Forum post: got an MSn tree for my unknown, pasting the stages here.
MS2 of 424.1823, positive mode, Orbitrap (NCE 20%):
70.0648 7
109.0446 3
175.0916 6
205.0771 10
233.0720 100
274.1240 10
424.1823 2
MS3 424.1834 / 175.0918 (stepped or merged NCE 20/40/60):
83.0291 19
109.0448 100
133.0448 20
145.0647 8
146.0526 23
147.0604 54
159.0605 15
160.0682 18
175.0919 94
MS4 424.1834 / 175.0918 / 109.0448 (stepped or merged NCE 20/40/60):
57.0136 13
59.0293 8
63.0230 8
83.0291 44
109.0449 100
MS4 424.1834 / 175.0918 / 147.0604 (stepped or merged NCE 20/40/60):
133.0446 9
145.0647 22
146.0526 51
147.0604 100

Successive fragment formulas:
C24H24F2N3O2+, minus C12H12FN3O2 gives C12H12F+, minus C5H6 gives C7H6F+
C24H24F2N3O2+, minus C12H12FN3O2 gives C12H12F+, minus C2H4 gives C10H8F+
1. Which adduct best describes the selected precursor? [M+H-H2O]+
2. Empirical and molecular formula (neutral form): C24H25F2N3O3
3. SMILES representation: Cc1cc(-c2noc(CCC(=O)N3CCCC3CC(O)c3ccc(F)cc3)n2)ccc1F
